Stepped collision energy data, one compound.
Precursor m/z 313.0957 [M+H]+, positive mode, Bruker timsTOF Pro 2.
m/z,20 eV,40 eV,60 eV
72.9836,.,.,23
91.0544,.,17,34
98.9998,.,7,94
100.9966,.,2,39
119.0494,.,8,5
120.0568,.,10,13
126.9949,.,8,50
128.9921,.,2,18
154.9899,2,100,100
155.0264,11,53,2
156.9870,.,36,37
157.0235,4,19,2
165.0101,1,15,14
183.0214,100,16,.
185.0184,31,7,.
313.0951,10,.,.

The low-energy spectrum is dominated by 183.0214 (C9H8ClO2+), the high-energy spectrum by 154.9899 (C7H4ClO2+).
Propose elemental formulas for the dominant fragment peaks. 183.0214 C9H8ClO2+, 165.0101 C9H6ClO+, 155.0264 C8H8ClO+, 154.9899 C7H4ClO2+, 126.9949 C6H4ClO+, 98.9998 C5H4Cl+, 91.0544 C7H7+
Q: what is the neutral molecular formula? C14H17ClN2O4
What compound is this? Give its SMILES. Clc1ccc(C(=O)N2CCC(O)(C(N)=O)C2)c(OCC)c1
